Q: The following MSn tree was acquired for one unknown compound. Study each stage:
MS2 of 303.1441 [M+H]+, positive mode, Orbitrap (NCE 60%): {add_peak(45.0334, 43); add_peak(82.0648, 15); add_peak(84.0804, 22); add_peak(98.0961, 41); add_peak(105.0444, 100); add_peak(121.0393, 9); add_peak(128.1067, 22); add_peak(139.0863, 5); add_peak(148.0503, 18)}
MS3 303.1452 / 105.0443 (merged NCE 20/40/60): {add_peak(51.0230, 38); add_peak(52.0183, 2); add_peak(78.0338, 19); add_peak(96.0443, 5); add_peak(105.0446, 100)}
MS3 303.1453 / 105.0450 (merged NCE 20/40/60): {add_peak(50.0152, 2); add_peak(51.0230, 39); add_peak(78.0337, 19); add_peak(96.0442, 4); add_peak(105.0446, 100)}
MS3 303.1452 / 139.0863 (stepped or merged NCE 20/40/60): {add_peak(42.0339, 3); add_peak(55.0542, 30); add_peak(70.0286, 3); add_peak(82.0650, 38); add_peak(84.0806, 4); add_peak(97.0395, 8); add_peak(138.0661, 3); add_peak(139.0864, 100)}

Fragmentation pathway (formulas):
C15H19N4O3+, minus C9H14N2O3 gives C6H5N2+
C15H19N4O3+, minus C9H14N2O3 gives C6H5N2+
C15H19N4O3+, minus C8H8N2O2 gives C7H11N2O+
Question: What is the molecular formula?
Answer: C15H18N4O3
Question: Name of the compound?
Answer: 2-METHOXY-1-{2-[3-(PYRIDIN-3-YL)-1,2,4-OXADIAZOL-5-YL]PIPERIDIN-1-YL}ETHAN-1-ONE
Question: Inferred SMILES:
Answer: COCC(=O)N1CCCCC1c1nc(-c2cccnc2)no1
